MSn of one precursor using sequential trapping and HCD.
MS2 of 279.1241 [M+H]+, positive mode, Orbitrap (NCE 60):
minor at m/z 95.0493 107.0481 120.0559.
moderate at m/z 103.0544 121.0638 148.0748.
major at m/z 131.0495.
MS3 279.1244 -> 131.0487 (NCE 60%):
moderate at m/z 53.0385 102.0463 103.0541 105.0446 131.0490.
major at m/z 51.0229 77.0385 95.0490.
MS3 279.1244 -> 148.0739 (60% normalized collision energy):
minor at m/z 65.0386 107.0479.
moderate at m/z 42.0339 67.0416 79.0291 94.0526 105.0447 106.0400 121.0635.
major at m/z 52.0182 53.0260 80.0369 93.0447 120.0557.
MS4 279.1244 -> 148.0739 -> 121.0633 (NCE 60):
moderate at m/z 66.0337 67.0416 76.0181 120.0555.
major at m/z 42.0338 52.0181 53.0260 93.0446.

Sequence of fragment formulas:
C16H15N4O+ -(C7H8N4)-> C9H7O+
C16H15N4O+ -(C9H7O)-> C7H8N4+ -(CHN)-> C6H7N3+
{"formula": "C16H14N4O", "smiles": "Cc1[nH]nc2ncc(NCc3ccc4occc4c3)cc12"}
